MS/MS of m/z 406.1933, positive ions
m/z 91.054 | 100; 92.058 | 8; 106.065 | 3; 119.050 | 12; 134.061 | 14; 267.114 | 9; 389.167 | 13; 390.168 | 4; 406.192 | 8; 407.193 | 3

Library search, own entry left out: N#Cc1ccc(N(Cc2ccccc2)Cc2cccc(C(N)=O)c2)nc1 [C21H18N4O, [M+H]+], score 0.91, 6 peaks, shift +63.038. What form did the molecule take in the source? [M+H]+. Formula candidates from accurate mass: C18H29ClF5NO (+0.6 ppm), C24H24FN3O2 (+1.9 ppm), C16H28F5N3OS (-3.2 ppm), C12H30F2N7O2PS (-6.7 ppm), C14H28FN9S2 (-8.1 ppm); 104 CHNOPSFCl formulas within 10 ppm. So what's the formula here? C24H24FN3O2. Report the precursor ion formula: C24H25FN3O2+. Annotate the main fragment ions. 389.167 C24H22FN2O2+, 267.114 C16H15N2O2+, 119.050 C8H7O+, 91.054 C7H7+. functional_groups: amide, urea, benzene ring, aryl fluoride. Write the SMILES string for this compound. C(N)(=O)c1cccc(CN(Cc2ccccc2)C(=O)NCCc2ccc(F)cc2)c1. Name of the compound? 3-{[benzyl({[2-(4-fluorophenyl)ethyl]carbamoyl})amino]methyl}benzamide. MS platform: Bruker timsTOF Pro 2. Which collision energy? stepped 20/40/60 eV. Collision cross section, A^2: 190.0.
